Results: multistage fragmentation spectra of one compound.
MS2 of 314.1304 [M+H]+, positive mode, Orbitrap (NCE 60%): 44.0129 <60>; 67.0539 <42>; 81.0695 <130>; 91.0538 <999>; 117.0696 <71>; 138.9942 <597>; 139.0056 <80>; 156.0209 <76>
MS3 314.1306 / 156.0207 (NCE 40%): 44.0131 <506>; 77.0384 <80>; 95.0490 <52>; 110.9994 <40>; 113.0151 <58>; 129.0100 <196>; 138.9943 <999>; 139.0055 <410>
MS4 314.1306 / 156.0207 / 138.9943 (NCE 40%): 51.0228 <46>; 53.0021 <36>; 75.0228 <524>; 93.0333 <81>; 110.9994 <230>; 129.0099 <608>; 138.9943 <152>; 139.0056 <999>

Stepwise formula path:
C19H21ClNO+, minus C12H14 gives C7H7ClNO+, minus H3N gives C7H4ClO+
Q: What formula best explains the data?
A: C19H20ClNO
Q: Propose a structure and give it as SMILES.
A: O=C(NCC1(c2ccccc2)CCCC1)c1ccc(Cl)cc1
